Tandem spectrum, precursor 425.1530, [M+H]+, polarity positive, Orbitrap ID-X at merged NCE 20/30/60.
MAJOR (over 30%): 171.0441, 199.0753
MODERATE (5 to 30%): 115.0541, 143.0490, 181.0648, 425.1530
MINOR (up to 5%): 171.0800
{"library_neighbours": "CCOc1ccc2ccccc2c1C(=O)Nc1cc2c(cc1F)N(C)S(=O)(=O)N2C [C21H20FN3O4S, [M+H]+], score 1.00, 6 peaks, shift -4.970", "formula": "C23H24N2O4S", "fragments": "199.0753 C13H11O2+, 181.0648 C13H9O+, 171.0441 C11H7O2+", "smiles": "CCOc1ccc2ccccc2c1C(=O)Nc1ccc(N2CCCCS2(=O)=O)cc1"}
